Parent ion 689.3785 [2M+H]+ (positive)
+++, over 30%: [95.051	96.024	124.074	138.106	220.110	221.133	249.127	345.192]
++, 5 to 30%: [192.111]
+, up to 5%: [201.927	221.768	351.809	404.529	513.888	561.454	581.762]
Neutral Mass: 344.1848
Formula: C18H24N4O3
Fragments: 345.192 C18H25N4O3+, 124.074 C7H10NO+
Smiles: Cc1ccoc1CN(C)C(=O)C1CC(=O)N(C)C1c1cnn(C)c1C
Instrument: Bruker timsTOF Pro 2
Collision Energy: 40 eV
Ccs: 270.6
